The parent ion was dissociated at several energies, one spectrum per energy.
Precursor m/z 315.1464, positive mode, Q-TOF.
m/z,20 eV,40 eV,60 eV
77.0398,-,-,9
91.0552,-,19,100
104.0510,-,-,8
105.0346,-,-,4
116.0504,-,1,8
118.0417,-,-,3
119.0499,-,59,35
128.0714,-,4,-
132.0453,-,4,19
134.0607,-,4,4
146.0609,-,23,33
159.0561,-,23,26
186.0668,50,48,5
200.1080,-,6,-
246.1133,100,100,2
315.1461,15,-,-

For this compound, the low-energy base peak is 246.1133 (C14H16NO3+) and the high-energy base peak is 91.0552 (C7H7+).
Q: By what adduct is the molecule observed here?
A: [M+H]+
Q: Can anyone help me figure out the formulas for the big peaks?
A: 246.1133 C14H16NO3+, 186.0668 C10H8N3O+, 146.0609 C9H8NO+, 132.0453 C8H6NO+, 119.0499 C8H7O+, 91.0552 C7H7+
Q: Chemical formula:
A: C16H18N4O3
Q: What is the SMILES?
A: O=C(O)C1CCCN(C(=O)c2ccccc2Cn2cncn2)C1
